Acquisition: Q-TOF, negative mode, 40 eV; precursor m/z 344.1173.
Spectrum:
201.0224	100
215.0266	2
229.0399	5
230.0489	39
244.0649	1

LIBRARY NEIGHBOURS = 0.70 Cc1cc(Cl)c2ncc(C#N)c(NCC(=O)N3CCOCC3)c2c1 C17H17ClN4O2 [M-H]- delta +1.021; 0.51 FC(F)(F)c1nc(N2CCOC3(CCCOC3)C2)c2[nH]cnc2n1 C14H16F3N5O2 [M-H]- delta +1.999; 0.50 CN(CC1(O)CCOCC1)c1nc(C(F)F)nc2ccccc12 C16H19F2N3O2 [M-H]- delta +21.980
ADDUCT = [M-H]-
NEUTRAL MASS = 345.1244
CANDIDATE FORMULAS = C18H20ClN3O2 (+0.5 ppm), C12H25Cl2N3O4 (+6.9 ppm), C11H23NO11 (-7.3 ppm); 64 CHNOPSFCl formulas within 10 ppm
FORMULA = C18H20ClN3O2
GROUPS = alcohol; nitrile; benzene ring; pyridine; aryl chloride
SMILES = Cc1cc(Cl)c2ncc(C#N)c(N(C)CC3(O)CCOCC3)c2c1
